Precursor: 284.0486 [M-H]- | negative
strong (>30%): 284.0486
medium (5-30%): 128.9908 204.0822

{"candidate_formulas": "C13H13ClFNO3 (-3.2 ppm), C7H16N3O5PS (+3.7 ppm), C8H10F3N3O5 (-4.8 ppm); 20 CHNOPSFCl formulas within 5 ppm", "formula": "C13H13ClFNO3", "fragments": "204.0822 C12H11FNO-, 128.9908 C6H3ClF-", "smiles": "O=C(NC1(C(=O)O)CCCC1)c1cccc(F)c1Cl", "instrument": "Orbitrap ID-X", "collision_energy": "20% (normalized)"}
